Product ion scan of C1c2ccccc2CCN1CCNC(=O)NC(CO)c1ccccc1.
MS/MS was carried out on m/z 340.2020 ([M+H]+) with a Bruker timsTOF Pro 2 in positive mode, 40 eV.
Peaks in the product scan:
mass	79.055	87.056	91.055	99.056	103.055	105.071	117.071	119.086	121.065	131.086	133.089	134.097	160.112	177.139	203.118	207.114
rel. int.	0.02	1.00	0.03	0.29	0.13	0.03	0.06	0.12	0.13	0.03	0.02	0.06	0.73	0.07	0.43	0.09
